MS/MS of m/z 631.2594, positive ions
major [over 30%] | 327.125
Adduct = [2M+Na]+
Neutral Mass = 304.1347
Formula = C12H18F2N4O3
Instrument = Bruker timsTOF Pro 2
Collision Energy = 20 eV
Ccs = 253.8
